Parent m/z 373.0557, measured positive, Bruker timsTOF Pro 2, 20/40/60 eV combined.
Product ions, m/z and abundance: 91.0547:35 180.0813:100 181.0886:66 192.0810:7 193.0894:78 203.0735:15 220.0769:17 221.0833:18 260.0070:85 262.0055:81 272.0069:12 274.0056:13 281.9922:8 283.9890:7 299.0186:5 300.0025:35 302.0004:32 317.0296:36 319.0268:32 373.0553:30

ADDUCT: [M+H]+
FORMULA: C18H17BrN2O2
SMILES: CCC(=O)N1CC(=O)Nc2ccc(Br)cc2C1c1ccccc1
